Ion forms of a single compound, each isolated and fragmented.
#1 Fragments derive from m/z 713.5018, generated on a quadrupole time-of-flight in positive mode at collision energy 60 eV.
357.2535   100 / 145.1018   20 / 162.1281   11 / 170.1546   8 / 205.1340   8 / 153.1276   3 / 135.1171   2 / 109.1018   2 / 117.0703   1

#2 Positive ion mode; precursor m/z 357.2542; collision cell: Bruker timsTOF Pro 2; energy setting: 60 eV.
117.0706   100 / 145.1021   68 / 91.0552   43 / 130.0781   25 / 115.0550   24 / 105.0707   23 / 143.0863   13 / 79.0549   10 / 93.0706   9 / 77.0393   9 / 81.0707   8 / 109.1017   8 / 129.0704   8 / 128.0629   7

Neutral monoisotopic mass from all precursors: 356.2473 from 713.5018 as [2M+H]+, 356.2469 from 357.2542 as [M+H]+.
1. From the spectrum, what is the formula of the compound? C22H32N2O2
2. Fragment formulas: from the [2M+H]+ precursor, 357.2535 C22H33N2O2+; 205.1340 C12H17N2O+; 170.1546 C10H20NO+; 162.1281 C11H16N+; 145.1018 C11H13+
3. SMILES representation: O=C(NCCC1Cc2ccccc2C1)NC1CCC2(CCOCC2)CC1
